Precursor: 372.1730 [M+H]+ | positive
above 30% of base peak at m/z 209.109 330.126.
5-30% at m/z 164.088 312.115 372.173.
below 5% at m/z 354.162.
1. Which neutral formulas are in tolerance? C20H22FN3O3 (+3.2 ppm), C12H27ClFN7OS (-3.5 ppm), C17H26ClF4NO (+4.9 ppm), C16H26F4NO2P (+5.4 ppm); 71 CHNOPSFCl formulas within 10 ppm
2. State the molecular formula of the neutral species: C20H22FN3O3
3. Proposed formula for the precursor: C20H23FN3O3+
4. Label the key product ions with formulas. 330.126 C17H17FN3O3+; 312.115 C17H15FN3O2+; 209.109 C11H14FN2O+; 164.088 C10H11FN+
5. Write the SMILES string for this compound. CC(C)Oc1cccnc1C(=O)NC1CCCN(c2ccccc2F)C1=O
6. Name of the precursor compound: N-[1-(2-fluorophenyl)-2-oxopiperidin-3-yl]-3-(propan-2-yloxy)pyridine-2-carboxamide
7. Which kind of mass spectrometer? Bruker timsTOF Pro 2
8. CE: 20 eV
9. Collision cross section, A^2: 188.7
